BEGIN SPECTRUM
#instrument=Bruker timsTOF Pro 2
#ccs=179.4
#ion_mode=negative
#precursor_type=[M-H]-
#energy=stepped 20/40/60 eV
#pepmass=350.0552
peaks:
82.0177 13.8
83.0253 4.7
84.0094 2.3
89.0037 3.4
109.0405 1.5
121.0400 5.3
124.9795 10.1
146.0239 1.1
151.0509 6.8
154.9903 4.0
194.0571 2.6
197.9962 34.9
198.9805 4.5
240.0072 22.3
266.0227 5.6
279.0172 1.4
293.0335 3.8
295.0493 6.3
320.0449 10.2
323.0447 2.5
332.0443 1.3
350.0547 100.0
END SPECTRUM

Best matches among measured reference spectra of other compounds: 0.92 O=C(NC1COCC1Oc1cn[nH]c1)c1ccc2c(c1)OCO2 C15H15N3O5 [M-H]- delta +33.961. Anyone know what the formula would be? C15H14ClN3O5. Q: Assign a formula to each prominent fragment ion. 320.0449 C14H11ClN3O4-; 266.0227 C12H9ClNO4-; 240.0072 C10H7ClNO4-; 197.9962 C8H5ClNO3-; 151.0509 C7H7N2O2-; 124.9795 C6H2ClO-; 121.0400 C6H5N2O-; 83.0253 C3H3N2O-. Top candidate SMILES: O=C(NC1COCC1Oc1cn[nH]c1)c1cc(Cl)c2c(c1)OCO2.
